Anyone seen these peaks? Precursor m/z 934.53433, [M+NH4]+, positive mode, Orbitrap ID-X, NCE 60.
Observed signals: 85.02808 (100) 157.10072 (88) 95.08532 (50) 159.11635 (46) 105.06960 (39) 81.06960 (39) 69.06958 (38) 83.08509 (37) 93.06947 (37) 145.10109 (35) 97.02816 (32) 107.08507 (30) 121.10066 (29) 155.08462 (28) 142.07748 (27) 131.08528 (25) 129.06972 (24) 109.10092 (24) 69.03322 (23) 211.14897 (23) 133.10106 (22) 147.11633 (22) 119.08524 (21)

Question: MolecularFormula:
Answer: C46H76O18
Question: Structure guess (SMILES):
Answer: CC(C)=C(C)CC(OC1OC(CO)C(O)C(O)C1O)C(C)C1CCC2C3CC=C4CC(OC5OC(COC6OC(CO)C(O)C(O)C6O)C(O)C(O)C5O)CC(O)C4(C)C3CCC12C
Question: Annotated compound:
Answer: challenge-130
